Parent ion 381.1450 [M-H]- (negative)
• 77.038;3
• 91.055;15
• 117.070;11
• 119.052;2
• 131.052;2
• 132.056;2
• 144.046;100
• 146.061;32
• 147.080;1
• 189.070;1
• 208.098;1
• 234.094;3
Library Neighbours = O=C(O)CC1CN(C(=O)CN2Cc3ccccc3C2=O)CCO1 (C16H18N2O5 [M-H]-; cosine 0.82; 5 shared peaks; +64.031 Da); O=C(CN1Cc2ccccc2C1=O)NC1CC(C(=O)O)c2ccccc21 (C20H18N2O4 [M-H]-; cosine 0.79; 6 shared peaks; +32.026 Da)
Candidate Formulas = C11H20F2N8O5 (-0.5 ppm), C21H22N2O5 (-1.6 ppm), C19H21F3N2O3 (+4.8 ppm), C16H28ClFN2O3S (+7.7 ppm); 107 CHNOPSFCl formulas within 10 ppm
Formula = C21H22N2O5
Fragments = 146.061 C9H8NO-; 144.046 C9H6NO-; 117.070 C9H9-; 91.055 C7H7-
Groups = carboxylic acid; amide; lactam; methoxy; benzene ring
Smiles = COc1cccc(C(C)(CC(=O)O)NC(=O)CN2Cc3ccccc3C2=O)c1
Instrument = Bruker timsTOF Pro 2
Collision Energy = 60 eV
Ccs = 193.0
